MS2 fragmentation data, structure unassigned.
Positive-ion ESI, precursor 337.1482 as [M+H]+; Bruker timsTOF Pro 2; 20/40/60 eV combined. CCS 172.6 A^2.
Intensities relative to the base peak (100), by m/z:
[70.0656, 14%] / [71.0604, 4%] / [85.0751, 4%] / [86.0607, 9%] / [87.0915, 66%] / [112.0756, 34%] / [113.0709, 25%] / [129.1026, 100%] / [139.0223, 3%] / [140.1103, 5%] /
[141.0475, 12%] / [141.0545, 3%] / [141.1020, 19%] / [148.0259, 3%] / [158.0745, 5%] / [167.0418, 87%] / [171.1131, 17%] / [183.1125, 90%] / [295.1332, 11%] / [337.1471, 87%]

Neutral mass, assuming [M+H]+: 337.1482 - 1.0073 = 336.1409 Da.
Q: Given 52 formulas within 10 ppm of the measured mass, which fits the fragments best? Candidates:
C11H24N6O2S2 +2.1 ppm, 96%
C16H18F2N4O2 +3.4 ppm, 97%
C13H25ClN4O2S +6.7 ppm, 98%
Coverage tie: C16H18F2N4O2 and C13H25ClN4O2S. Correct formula C16H18F2N4O2, mass error +3.4 ppm, RDBE 9.
Taking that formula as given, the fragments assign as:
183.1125 C9H15N2O2+, loss of C7H4F2N2
171.1131 C8H15N2O2+, loss of C8H4F2N2
167.0418 C8H5F2N2+, loss of C8H14N2O2
141.1020 C7H13N2O+, loss of C9H6F2N2O
129.1026 C6H13N2O+, loss of C10H6F2N2O
113.0709 C5H9N2O+, loss of C11H10F2N2O
112.0756 C6H10NO+, loss of C10H9F2N3O
87.0915 C4H11N2+, loss of C12H8F2N2O2
70.0656 C4H8N+, loss of C12H11F2N3O2
Product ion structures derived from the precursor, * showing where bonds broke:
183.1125 *CCC(=O)N1CCN(C(C)=O)CC1
171.1131 *CC(=O)N1CCN(C(C)=O)CC1
167.0418 *CNc1c(F)cc(C#N)cc1F
141.1020 *CCC(=O)N1CCN(*)CC1
Result: 4-{[3-(4-acetylpiperazin-1-yl)-3-oxopropyl]amino}-3,5-difluorobenzonitrile | C16H18F2N4O2 | C(#N)c1cc(F)c(NCCC(=O)N2CCN(C(C)=O)CC2)c(F)c1
